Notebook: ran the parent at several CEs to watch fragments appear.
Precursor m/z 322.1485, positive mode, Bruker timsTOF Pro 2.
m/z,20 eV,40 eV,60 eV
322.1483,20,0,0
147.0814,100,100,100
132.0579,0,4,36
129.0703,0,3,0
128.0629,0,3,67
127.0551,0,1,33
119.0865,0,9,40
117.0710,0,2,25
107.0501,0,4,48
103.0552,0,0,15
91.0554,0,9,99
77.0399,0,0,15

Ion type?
[M+H]+
Label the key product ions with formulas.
147.0814 C10H11O+; 132.0579 C9H8O+; 128.0629 C10H8+; 127.0551 C10H7+; 119.0865 C9H11+; 117.0710 C9H9+; 107.0501 C7H7O+; 103.0552 C8H7+
Formula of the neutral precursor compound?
C17H23NO3S
Annotation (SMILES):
O=S1(=O)CCC(N(CCc2ccc3c(c2)CCO3)C2CC2)C1
